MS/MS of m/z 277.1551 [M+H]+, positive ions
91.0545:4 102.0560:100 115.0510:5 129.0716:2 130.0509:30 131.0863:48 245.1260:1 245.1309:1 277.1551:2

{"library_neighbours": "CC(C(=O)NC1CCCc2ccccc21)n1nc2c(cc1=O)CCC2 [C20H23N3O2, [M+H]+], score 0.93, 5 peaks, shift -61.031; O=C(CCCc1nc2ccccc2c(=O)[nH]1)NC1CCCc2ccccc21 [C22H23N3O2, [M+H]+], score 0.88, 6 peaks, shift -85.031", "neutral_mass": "276.1474", "candidate_formulas": "C15H20N2O3 (+1.6 ppm), C12H21FN2O4 (-2.6 ppm), C14H25ClO3 (-5.1 ppm), C10H20F4N2O2 (+6.3 ppm), C8H17FN8O2 (+7.1 ppm); 13 CHNOPSFCl formulas within 10 ppm", "formula": "C15H20N2O3", "fragments": "131.0863 C10H11+, 130.0509 C5H8NO3+, 102.0560 C4H8NO2+", "smiles": "COC(=O)N(C)CC(=O)NCC1(c2ccccc2)CC1", "instrument": "Bruker timsTOF Pro 2", "collision_energy": "20 eV", "ccs": "239.2"}
